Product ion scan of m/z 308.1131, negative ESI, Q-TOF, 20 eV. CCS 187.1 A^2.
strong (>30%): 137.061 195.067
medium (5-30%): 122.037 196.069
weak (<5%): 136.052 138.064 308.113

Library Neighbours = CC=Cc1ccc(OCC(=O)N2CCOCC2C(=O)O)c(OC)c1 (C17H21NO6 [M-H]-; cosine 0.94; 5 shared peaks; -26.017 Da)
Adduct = [M-H]-
Candidate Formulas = C15H19NO6 (-2.8 ppm), C11H15N7O4 (+5.9 ppm), C9H20F4N3O2P (-8.2 ppm), C10H20ClF4N3O (-8.8 ppm); 31 CHNOPSFCl formulas within 10 ppm
Formula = C15H19NO6
Fragments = 137.061 C8H9O2-; 122.037 C7H6O2-
Smiles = COc1cc(C)ccc1OCC(=O)N1CCOCC1C(=O)O
